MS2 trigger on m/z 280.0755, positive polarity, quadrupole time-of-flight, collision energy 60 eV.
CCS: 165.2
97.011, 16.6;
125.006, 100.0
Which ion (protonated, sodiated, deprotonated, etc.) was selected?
[M+H]+
Formula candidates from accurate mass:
C12H13N3O3S (+1.7 ppm), C9H12ClF2N5O (-5.8 ppm), C6H15F2N3O5S (-6.5 ppm), C8H13N3O8 (-7.3 ppm), C13H14NO4P (+7.8 ppm); 39 CHNOPSFCl formulas within 10 ppm
Proposed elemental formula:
C12H13N3O3S
Identify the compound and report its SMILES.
Cc1csc(C(=O)NCCn2cnc(C(=O)O)c2)c1
